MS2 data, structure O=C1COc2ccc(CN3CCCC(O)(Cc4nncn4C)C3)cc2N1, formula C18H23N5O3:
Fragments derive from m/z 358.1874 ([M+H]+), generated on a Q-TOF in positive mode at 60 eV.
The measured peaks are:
134.0611 100 C8H8NO+
162.0559 72 C9H8NO2+
132.0454 26 C8H6NO+
106.0661 13 C7H8N+
77.0392 5 C6H5+
79.0549 5 C6H7+
98.0724 2 C4H8N3+
